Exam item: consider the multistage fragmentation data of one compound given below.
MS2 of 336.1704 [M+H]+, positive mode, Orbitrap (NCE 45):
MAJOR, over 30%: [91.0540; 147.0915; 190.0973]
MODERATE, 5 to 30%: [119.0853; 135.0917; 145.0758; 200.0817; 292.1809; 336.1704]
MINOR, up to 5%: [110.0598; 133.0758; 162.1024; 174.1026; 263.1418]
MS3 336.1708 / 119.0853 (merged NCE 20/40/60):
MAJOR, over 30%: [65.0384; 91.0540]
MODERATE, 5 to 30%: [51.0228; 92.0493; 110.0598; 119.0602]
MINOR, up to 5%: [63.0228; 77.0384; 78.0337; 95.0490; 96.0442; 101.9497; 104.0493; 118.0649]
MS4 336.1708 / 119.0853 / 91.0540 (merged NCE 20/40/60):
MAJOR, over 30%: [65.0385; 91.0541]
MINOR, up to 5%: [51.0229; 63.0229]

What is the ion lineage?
C20H22N3O2+, minus C11H11N3O2 gives C9H11+, minus C2H4 gives C7H7+
FORMULA	C20H21N3O2
SMILES	CCC(C(=O)Nc1c(C)nc2ccc(C)cn2c1=O)c1ccccc1
